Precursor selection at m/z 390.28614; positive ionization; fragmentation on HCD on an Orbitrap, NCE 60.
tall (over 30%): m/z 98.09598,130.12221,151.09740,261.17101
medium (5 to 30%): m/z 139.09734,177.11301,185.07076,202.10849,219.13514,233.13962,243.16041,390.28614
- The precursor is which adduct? [M+H]+
- Which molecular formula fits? C21H35N5O2
- Can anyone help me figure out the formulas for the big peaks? 261.17101 C14H21N4O+; 243.16041 C14H19N4+; 233.13962 C12H17N4O+; 219.13514 C12H17N3O+; 151.09740 C7H11N4+; 139.09734 C6H11N4+; 130.12221 C7H16NO+; 98.09598 C6H12N+
- How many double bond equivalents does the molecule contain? 7
- Substance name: 3-{1-[6-(ETHYLAMINO)PYRIMIDIN-4-YL]PIPERIDIN-4-YL}-1-[4-(METHOXYMETHYL)PIPERIDIN-1-YL]PROPAN-1-ONE
- Connectivity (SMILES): CCNc1cc(N2CCC(CCC(=O)N3CCC(COC)CC3)CC2)ncn1
